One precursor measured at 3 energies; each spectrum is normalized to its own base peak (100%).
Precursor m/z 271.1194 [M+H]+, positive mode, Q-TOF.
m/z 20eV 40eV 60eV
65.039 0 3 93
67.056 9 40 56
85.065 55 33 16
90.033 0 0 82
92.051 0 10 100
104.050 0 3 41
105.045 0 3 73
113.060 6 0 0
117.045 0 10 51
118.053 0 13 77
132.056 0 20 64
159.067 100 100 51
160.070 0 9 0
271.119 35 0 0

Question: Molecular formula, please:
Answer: C14H14N4O2
Question: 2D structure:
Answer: c1ccc2c(-c3noc(C4CCOCC4)n3)n[nH]c2c1
Question: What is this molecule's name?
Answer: 3-[5-(oxan-4-yl)-1,2,4-oxadiazol-3-yl]-1H-indazole
